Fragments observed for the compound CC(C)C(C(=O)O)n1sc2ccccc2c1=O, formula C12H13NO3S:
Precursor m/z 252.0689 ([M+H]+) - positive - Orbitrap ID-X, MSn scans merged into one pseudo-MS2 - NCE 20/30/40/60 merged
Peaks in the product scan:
55.0541 71 C4H7+
65.0385 5 C5H5+
80.0494 4
90.0337 6
95.0490 5
105.0334 6
109.0106 10
134.0058 5 C7H4NS+
152.0163 53 C7H6NOS+
164.0164 17 C8H6NOS+
206.0634 100 C11H12NOS+
252.0690 5 C12H14NO3S+
